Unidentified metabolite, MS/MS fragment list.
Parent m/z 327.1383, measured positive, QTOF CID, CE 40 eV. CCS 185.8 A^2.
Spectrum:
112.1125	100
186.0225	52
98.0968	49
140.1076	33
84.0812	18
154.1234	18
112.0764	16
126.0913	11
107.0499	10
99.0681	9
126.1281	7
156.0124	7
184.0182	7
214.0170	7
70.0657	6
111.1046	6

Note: [M+H]+ assumed; M = 327.1383 - 1.0073 = 326.1310 Da.
Formula: C15H22N2O4S, +3.1 ppm, RDBE 6 (one of 54 candidates at 10 ppm).
Major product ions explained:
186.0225 C7H8NO3S+, loss of C8H15NO
154.1234 C9H16NO+, loss of C6H7NO3S
140.1076 C8H14NO+, loss of C7H9NO3S
112.1125 C7H14N+, loss of C8H9NO4S
112.0764 C6H10NO+, loss of C9H13NO3S
98.0968 C6H12N+, loss of C9H11NO4S
84.0812 C5H10N+, loss of C10H13NO4S; tetrahydropyridinium (piperidine type)
Conclusion: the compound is CC1CCCC(C)N1C(=O)COc1ccc(S(N)(=O)=O)cc1, formula C15H22N2O4S.
